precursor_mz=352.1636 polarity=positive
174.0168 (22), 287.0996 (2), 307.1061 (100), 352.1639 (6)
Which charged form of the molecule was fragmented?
[M+H]+
Which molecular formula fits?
C18H20F3N3O
For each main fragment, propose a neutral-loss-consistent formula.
307.1061 C16H14F3N2O+; 174.0168 C7H3F3NO+
Which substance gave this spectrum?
N-[2-(dimethylamino)-2-(4-methylphenyl)ethyl]-2-(trifluoromethyl)pyridine-3-carboxamide
Structure, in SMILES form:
Cc1ccc(C(CNC(=O)c2cccnc2C(F)(F)F)N(C)C)cc1
Instrument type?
Bruker timsTOF Pro 2
CE:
20 eV
CCS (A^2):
178.5
